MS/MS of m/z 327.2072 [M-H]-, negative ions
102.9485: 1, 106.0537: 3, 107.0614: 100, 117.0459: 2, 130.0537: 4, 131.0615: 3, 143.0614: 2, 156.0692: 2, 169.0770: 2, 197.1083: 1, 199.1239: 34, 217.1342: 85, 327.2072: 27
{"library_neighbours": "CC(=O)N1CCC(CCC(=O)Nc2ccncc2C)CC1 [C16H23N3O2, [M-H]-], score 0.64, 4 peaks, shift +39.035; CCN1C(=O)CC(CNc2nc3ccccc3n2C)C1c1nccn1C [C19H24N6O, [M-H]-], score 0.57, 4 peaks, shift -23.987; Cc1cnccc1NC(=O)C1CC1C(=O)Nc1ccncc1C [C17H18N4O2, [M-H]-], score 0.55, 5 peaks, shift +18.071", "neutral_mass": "328.2151", "formula": "C20H28N2O2", "precursor_ion": "C20H27N2O2-", "fragments": "217.1342 C13H17N2O-, 199.1239 C13H15N2-, 130.0537 C8H6N2-, 107.0614 C6H7N2-, 106.0537 C6H6N2-", "groups": "amide, benzene ring", "smiles": "O=C(Nc1ccccc1NC(=O)C1CCCCC1)C1CCCCC1", "name": "N-{2-[(cyclohexylcarbonyl)amino]phenyl}cyclohexanecarboxamide", "instrument": "Orbitrap ID-X, MSn scans merged into one pseudo-MS2", "collision_energy": "merged NCE 20/40/45/60"}
